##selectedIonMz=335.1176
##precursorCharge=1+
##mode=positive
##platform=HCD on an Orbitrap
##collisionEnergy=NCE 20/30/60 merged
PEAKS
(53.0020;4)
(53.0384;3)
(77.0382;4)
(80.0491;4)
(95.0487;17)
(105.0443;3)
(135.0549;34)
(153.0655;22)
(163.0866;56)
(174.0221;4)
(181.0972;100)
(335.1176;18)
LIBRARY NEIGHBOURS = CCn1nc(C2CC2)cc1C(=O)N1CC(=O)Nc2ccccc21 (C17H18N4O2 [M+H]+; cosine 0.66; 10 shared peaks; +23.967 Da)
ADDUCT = [M+H]+
NEUTRAL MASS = 334.1100
CANDIDATE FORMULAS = C15H18N4O3S (+1.1 ppm), C12H22ClF3N2OS (+2.9 ppm), C13H23N2O4PS (-3.9 ppm); 40 CHNOPSFCl formulas within 5 ppm
FORMULA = C15H18N4O3S
FRAGMENTS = 163.0866 C9H11N2O+, 135.0549 C7H7N2O+, 105.0443 C6H5N2+, 80.0491 C5H6N+
RDBE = 9
SMILES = CCn1nc(C(=O)Nc2ccnc(S(C)(=O)=O)c2)cc1C1CC1
